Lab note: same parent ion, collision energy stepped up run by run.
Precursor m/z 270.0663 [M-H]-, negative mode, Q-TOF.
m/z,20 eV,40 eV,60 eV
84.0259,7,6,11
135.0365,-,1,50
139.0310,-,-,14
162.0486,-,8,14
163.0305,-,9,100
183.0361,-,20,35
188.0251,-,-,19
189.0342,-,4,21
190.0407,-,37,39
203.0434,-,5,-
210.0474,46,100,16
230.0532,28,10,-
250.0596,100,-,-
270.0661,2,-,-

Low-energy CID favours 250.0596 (C12H7F3N3-), whereas high-energy CID favours 163.0305 (C11H3N2-).
Formula	C12H9F4N3
Smiles	Fc1ccc2ncnc(NC3CC3C(F)(F)F)c2c1
